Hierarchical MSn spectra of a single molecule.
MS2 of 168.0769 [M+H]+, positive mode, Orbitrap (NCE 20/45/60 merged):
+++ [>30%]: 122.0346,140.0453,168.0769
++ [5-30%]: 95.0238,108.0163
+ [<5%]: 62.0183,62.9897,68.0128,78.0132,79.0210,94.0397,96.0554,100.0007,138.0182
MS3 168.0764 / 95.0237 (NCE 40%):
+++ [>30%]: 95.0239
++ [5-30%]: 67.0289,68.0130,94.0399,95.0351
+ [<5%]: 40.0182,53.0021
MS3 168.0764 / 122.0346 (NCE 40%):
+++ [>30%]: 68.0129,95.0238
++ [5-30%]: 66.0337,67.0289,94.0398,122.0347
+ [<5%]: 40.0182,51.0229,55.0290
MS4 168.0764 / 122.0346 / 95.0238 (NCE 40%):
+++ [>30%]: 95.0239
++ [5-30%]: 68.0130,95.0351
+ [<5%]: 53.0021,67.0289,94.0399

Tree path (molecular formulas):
C7H10N3O2+, minus C3H7NO gives C4H3N2O+
C7H10N3O2+, minus C2H6O gives C5H4N3O+, minus CHN gives C4H3N2O+
FORMULA	C7H9N3O2
SMILES	O=C(O)c1cnn2c1NCCC2
NAME	4H,5H,6H,7H-pyrazolo[1,5-a]pyrimidine-3-carboxylic acid
